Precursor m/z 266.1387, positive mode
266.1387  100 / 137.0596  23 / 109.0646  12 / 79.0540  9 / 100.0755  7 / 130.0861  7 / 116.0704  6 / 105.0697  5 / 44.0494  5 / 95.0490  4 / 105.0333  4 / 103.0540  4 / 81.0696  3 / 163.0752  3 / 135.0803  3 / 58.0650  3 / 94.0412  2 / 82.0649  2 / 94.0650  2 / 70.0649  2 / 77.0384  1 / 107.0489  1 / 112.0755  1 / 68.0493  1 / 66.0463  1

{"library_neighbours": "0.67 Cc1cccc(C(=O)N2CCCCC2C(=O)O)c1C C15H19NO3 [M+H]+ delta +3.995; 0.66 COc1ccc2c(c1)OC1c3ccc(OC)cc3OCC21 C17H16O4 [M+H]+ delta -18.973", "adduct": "[M+H]+", "neutral_mass": "265.1314", "formula": "C14H19NO4", "fragments": "137.0596 C8H9O2+; 130.0861 C6H12NO2+; 109.0646 C7H9O+; 100.0755 C5H10NO+; 79.0540 C6H7+", "smiles": "C1(O)CN(CC2Cc3cc(OC)ccc3O2)CC1O", "instrument": "Orbitrap ID-X, MSn scans merged into one pseudo-MS2", "collision_energy": "stepped or merged NCE 15/20/40/45/60"}
